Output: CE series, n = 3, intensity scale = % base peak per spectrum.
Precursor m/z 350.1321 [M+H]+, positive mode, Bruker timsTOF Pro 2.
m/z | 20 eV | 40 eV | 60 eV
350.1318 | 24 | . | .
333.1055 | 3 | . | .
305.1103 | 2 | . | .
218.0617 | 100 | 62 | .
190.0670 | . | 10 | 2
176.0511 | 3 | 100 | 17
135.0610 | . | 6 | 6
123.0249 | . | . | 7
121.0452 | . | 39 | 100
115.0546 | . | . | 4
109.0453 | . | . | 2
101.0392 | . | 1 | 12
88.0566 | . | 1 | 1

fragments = 218.0617 C12H9FNO2+, 176.0511 C10H7FNO+, 101.0392 C5H6FO+
formula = C17H17F2N3O3
smiles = NC(=O)C1CC(F)CN1C(=O)CCc1ncc(-c2ccccc2F)o1
